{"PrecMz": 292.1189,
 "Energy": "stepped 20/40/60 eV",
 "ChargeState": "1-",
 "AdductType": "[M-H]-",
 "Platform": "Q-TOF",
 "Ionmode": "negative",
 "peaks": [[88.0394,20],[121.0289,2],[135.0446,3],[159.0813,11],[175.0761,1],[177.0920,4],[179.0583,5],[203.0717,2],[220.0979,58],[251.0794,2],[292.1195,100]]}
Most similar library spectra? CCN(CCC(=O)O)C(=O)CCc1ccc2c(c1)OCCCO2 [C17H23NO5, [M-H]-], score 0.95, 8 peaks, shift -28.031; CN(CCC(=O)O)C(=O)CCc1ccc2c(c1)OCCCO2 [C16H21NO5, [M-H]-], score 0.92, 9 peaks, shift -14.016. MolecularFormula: C15H19NO5. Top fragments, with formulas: 220.0979 C12H14NO3-, 179.0583 C9H9NO3-, 177.0920 C11H13O2-, 159.0813 C11H11O-, 88.0394 C3H6NO2-. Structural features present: carboxylic acid, amide, benzene ring. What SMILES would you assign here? O=C(O)CCNC(=O)CCc1ccc2c(c1)OCCCO2.
